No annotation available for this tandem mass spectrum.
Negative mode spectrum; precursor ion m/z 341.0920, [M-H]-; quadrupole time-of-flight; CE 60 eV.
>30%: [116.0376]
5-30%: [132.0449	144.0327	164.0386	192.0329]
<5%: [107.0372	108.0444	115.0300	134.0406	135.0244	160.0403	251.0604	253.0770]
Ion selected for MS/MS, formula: C16H13F4N2O2-
Determine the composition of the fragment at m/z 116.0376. C7H4N2-
Fragment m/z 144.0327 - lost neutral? C8H9F4O
Which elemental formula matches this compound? C16H14F4N2O2
Unsaturation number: 9
Molecular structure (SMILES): Cc1cc(=O)c(C(=O)N(Cc2ccc(F)cc2)CC(F)(F)F)c[nH]1
